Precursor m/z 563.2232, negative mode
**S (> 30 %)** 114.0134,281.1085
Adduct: [2M-H]-
Formula: C12H18N4O2S
Precursor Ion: C24H35N8O4S2-
Fragments: 114.0134 C3H4N3S-
Smiles: C12CC(CO)CC1C(NC(=O)Nc1nnc(C)s1)C2
Instrument: Bruker timsTOF Pro 2
Collision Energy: 40 eV
Ccs: 232.0
